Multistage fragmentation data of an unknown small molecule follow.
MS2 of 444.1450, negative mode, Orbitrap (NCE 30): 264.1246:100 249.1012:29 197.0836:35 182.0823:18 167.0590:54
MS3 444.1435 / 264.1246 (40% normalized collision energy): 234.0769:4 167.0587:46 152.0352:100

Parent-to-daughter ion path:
C21H23ClN5O4-, minus C7H5ClN4 gives C14H18NO4-
Adduct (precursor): [M-H]-
What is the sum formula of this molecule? C21H24ClN5O4
Compound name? 1-{6-CHLORO-[1,2,4]TRIAZOLO[4,3-A]PYRIDIN-3-YL}-N-(3,4,5-TRIMETHOXYPHENYL)PIPERIDINE-3-CARBOXAMIDE
Enter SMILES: COc1cc(NC(=O)C2CCCN(c3nnc4ccc(Cl)cn34)C2)cc(OC)c1OC
